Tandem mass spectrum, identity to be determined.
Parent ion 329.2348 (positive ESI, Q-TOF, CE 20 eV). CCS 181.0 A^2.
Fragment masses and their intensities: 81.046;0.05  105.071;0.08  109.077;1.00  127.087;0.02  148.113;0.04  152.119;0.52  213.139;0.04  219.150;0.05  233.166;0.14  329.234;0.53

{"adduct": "[M+H]+", "formula": "C19H28N4O", "smiles": "CCN(Cc1cccc(C)c1)C(=O)CN(C)Cc1ccnn1CC", "name": "N-ethyl-2-{[(1-ethyl-1H-pyrazol-5-yl)methyl](methyl)amino}-N-[(3-methylphenyl)methyl]acetamide"}
